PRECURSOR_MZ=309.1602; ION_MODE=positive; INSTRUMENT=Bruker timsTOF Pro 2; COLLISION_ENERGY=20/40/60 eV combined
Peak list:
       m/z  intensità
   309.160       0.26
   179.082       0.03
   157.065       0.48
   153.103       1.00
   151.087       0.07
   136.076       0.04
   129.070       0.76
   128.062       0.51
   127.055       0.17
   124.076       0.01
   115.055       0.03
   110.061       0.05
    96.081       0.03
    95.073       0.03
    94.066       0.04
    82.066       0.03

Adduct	[M+H]+
Formula	C19H20N2O2
Smiles	O=C(C1C2Cc3ccccc3C21)N1CCC(c2ncco2)CC1
Name	1-{1H,1aH,6H,6aH-cyclopropa[a]indene-1-carbonyl}-4-(1,3-oxazol-2-yl)piperidine
